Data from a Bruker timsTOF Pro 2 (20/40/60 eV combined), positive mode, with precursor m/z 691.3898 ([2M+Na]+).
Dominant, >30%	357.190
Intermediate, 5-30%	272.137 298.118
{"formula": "C17H26N4O3", "fragments": "357.190 C17H26N4NaO3+, 272.137 C13H19N3NaO2+", "smiles": "c1cccc(C(=O)NCCNC(=O)C(C)(C)NC(=O)NCCC)c1"}
